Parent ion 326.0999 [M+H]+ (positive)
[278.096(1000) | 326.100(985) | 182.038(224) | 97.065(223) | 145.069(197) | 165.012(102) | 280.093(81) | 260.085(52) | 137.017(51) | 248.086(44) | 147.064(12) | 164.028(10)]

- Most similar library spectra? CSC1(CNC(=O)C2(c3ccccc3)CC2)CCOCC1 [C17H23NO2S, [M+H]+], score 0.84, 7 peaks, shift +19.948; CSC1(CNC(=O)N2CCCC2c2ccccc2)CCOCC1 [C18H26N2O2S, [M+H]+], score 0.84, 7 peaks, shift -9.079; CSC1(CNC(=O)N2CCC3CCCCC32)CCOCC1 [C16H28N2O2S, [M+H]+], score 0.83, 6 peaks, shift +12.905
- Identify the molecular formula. C14H19N3O2S2
- Fragment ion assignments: 278.096 C13H16N3O2S+; 182.038 C7H8N3OS+; 165.012 C7H5N2OS+; 145.069 C7H13OS+; 97.065 C6H9O+
- Candidate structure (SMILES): CSC1(CNC(=O)Cc2cn3ccsc3n2)CCOCC1
- Which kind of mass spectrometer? Bruker timsTOF Pro 2
- Collision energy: 20 eV
- CCS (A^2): 181.0
